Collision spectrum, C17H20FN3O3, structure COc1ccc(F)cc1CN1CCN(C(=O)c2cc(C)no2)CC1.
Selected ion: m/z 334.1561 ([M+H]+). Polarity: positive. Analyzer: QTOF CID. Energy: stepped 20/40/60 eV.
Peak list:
83.0296 15 C5H4F+
91.0545 2 C7H7+
109.0454 92 C7H6F+
111.0606 10 C7H8F+
139.0559 100 C8H8FO+
334.1567 20 C17H21FN3O3+
